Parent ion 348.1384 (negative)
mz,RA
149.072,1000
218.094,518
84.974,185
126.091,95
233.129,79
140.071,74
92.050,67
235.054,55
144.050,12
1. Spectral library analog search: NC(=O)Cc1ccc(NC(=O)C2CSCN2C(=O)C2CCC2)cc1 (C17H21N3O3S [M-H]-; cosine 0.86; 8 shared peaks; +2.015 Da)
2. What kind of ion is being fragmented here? [M-H]-
3. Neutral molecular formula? C17H23N3O3S
4. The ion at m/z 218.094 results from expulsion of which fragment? C6H10OS
5. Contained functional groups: amide, thioether, benzene ring
6. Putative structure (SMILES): CCC(C)C(=O)N1CSCC1C(=O)Nc1ccc(C(=O)NC)cc1
7. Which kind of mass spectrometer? Bruker timsTOF Pro 2
8. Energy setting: 40 eV
9. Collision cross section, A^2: 198.3
